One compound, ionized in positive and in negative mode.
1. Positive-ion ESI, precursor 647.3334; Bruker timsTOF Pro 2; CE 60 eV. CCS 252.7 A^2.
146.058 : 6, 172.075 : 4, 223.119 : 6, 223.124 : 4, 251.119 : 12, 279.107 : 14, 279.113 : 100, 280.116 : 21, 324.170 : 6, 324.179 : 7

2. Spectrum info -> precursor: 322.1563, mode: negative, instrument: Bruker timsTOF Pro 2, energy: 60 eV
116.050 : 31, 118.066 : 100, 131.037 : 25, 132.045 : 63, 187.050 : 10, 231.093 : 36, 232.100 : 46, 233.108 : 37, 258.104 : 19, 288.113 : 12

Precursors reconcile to 323.1631 from 647.3334 as [2M+H]+; 323.1636 from 322.1563 as [M-H]-.
1. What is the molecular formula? C19H21N3O2
2. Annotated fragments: from the [2M+H]+ precursor, 324.170 C19H22N3O2+, 279.113 C17H15N2O2+, 251.119 C16H15N2O+, 223.124 C15H15N2+, 146.058 C9H8NO+
3. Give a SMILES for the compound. CCNC(=O)c1ccc(C)c(NC(=O)c2ccnc(C3CC3)c2)c1
